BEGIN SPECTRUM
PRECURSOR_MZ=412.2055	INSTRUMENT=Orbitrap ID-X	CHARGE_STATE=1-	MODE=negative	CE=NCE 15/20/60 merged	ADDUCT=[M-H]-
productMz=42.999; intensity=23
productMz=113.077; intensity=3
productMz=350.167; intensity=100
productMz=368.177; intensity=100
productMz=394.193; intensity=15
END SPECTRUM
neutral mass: 413.2122
formula: C21H28BN3O5
class: Carboxylic acids and derivatives / Amino acids, peptides, and analogues
groups: amide, alcohol, benzene ring, pyridine
smiles: CC(C)CC(NC(=O)C(NC(=O)c1cccc(-c2ccccc2)n1)C(C)O)B(O)O
name: Delanzomib
